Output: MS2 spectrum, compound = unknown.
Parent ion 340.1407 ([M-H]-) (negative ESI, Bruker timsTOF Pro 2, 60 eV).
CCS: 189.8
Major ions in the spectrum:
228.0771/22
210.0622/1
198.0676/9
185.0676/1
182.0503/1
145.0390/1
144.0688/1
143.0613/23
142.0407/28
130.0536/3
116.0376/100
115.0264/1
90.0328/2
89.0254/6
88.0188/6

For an [M-H]- ion, the uncharged species has mass 340.1407 + 1.0073 = 341.1480 Da.
formula_candidates=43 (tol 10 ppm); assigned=C17H19N5O3; error=-2.4 ppm; rdbe=11
Fragment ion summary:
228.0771 C12H10N3O2-, loss of C5H8N2O
198.0676 C11H8N3O-, loss of C6H10N2O2
142.0407 C8H4N3-, loss of C9H14N2O3
130.0536 C8H6N2-, loss of C9H12N3O3
116.0376 C7H4N2-, loss of C10H14N3O3
Annotated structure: N-[(3S,4S)-4-[(1-ethyl-1H-pyrazol-4-yl)oxy]oxolan-3-yl]-1H-indazole-4-carboxamide (C17H19N5O3), c1ccc(C(=O)NC2COCC2Oc2cnn(CC)c2)c2cn[nH]c12
